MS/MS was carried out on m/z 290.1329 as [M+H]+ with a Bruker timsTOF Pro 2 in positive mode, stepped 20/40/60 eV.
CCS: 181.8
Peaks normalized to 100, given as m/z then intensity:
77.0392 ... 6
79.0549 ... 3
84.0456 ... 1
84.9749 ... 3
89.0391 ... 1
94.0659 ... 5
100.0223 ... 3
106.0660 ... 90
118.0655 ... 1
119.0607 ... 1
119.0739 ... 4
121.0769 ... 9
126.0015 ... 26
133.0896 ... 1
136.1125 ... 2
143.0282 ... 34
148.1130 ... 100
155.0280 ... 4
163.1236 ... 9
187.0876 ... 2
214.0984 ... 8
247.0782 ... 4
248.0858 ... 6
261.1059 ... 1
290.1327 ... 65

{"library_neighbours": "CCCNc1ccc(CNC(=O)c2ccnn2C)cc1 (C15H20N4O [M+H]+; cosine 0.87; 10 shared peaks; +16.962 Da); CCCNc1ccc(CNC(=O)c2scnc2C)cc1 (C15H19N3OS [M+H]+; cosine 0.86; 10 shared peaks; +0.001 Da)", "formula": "C15H19N3OS", "fragments": "148.1130 C10H14N+; 143.0282 C5H7N2OS+; 106.0660 C7H8N+", "groups": "amide, aniline nitrogen, benzene ring", "smiles": "CCCNc1ccc(CNC(=O)c2csnc2C)cc1"}
